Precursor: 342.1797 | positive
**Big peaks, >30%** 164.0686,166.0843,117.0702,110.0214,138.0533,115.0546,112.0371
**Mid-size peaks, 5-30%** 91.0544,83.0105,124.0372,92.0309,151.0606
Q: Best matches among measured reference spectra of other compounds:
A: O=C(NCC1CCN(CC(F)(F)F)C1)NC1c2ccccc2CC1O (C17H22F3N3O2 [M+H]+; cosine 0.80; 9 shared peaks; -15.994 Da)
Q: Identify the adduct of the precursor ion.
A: [M+H]+
Q: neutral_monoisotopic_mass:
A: 341.1715
Q: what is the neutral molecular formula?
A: C17H22F3N3O
Q: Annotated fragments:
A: 166.0843 C7H11F3N+; 164.0686 C7H9F3N+; 138.0533 C5H7F3N+; 117.0702 C9H9+; 115.0546 C9H7+; 112.0371 C3H5F3N+; 110.0214 C3H3F3N+; 91.0544 C7H7+
Q: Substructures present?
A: tertiary amine; urea; benzene ring; pyrrolidine; trifluoromethyl
Q: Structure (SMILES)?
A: O=C(NCC1CCN(CC(F)(F)F)C1)NC1Cc2ccccc2C1
Q: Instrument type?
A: Bruker timsTOF Pro 2
Q: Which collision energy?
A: 60 eV
Q: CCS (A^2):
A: 179.6
